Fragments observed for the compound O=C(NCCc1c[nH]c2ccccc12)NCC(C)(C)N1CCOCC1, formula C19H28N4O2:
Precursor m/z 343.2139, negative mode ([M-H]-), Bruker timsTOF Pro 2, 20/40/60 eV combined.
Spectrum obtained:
high (above 30% of base peak)	159.0928,343.2141
mid (5-30%)	142.0664,129.0580
Ion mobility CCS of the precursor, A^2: 180.9
